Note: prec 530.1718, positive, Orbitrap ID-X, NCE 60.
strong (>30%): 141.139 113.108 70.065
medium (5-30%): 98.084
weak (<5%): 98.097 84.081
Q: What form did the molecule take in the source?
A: [M+H]+
Q: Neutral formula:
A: C26H29Cl2N5O3
Q: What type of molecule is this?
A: Organoheterocyclic compounds > Quinolines and derivatives > Aminoquinolines and derivatives
Q: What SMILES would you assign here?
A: COc1cc(Nc2c(C#N)cnc3cc(OCCCN4CCN(C)CC4)c(OC)cc23)c(Cl)cc1Cl
Q: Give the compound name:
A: Bosutinib
